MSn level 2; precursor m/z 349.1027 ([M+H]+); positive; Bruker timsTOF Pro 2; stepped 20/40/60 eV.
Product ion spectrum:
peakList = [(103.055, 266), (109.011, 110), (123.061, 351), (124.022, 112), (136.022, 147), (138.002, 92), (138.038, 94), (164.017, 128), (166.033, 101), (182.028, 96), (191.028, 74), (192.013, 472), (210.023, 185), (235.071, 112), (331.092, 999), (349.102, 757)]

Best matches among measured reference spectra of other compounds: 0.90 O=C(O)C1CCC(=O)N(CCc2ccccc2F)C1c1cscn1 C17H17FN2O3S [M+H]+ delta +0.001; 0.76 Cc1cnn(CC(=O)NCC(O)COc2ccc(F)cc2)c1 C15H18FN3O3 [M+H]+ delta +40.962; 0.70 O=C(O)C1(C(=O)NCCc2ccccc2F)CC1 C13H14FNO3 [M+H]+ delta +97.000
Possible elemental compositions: C12H12F4N6O2 (-1.0 ppm), C15H11F3N6O (+2.2 ppm), C17H17FN2O3S (+3.0 ppm); 108 CHNOPSFCl formulas within 10 ppm
Top-ranked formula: C17H17FN2O3S
Q: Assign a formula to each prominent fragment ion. 331.092 C17H16FN2O2S+, 123.061 C8H8F+, 103.055 C8H7+
What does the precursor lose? H2O (water) to 331.092
Groups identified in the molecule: carboxylic acid; lactam; benzene ring; thiazole; aryl fluoride
Top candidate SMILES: O=C(O)C1CCC(=O)N(CCc2cccc(F)c2)C1c1cscn1
